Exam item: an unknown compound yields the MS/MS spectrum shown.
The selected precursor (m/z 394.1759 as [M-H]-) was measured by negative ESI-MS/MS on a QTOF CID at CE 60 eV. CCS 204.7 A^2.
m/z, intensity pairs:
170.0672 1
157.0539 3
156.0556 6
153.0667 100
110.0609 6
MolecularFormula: C22H25N3O4
Can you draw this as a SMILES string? O=C(CCCN1C(=O)NC2(CCCC2)C1=O)NC(c1ccccc1)c1ccco1
